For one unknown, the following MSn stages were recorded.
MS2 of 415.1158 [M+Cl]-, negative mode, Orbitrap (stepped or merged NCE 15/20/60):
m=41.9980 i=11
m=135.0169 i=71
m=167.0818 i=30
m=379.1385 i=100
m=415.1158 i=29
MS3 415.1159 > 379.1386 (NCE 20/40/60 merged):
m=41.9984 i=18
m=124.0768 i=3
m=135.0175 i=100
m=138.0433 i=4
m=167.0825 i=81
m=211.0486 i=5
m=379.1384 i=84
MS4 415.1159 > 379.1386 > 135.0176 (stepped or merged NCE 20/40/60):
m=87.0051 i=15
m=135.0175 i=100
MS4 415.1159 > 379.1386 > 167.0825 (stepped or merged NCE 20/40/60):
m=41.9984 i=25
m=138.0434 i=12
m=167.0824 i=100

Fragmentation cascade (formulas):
C18H19ClF3N4O2- -(ClH)-> C18H18F3N4O2- -(C14H16N2O2)-> C4H2F3N2-
C18H19ClF3N4O2- -(ClH)-> C18H18F3N4O2- -(C10H7F3N2)-> C8H11N2O2-
Empirical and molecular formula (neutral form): C18H19F3N4O2. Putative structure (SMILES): CNC(=O)C1(NC(=O)c2cccc(-n3nccc3C(F)(F)F)c2)CCCC1.
